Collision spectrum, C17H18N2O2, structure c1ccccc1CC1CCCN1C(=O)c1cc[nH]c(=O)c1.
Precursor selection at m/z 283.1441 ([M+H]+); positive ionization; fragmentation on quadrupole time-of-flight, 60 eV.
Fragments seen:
{95.037 / 100 C5H5NO+ | 91.055 / 37 C7H7+ | 70.066 / 29 C4H8N+ | 94.029 / 24 C5H4NO+ | 77.027 / 20 C5H3N+ | 78.034 / 15 C5H4N+ | 122.024 / 13 C6H4NO2+ | 115.055 / 10 C9H7+ | 66.035 / 8 C4H4N+ | 167.073 / 6 | 117.071 / 5 C9H9+}
